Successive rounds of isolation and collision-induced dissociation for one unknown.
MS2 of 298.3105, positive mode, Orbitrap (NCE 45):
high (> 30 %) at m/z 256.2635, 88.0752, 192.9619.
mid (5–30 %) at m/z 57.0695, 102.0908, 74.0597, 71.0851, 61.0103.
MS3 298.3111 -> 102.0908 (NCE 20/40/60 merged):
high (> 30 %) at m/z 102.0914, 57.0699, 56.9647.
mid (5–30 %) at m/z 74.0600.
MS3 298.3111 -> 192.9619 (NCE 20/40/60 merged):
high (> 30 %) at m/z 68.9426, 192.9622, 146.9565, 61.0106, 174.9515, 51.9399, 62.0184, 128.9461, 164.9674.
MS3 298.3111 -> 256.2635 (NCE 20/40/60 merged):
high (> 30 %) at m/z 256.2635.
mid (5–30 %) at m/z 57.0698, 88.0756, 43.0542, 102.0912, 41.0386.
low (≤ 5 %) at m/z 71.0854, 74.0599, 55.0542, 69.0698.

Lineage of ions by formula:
C19H40NO+ -(C14H28)-> C5H12NO+
C19H40NO+ -(C3H6)-> C16H34NO+
{"adduct": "[M+H]+", "formula": "C19H39NO", "smiles": "CCCCCCCCCCCCCCCC(=O)NC(C)C", "name": "Palmitoylisopropylamide"}
